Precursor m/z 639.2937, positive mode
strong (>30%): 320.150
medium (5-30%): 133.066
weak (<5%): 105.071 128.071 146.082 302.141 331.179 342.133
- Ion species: [2M+H]+
- Which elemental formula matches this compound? C17H21NO5
- Peak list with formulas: 320.150 C17H22NO5+, 133.066 C9H9O+
- Any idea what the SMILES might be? O=C(O)CC1CN(C(=O)CC2OCCc3ccccc32)CCO1
- Which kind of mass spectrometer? Bruker timsTOF Pro 2
- Collision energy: 40 eV
- Collision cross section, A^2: 239.9
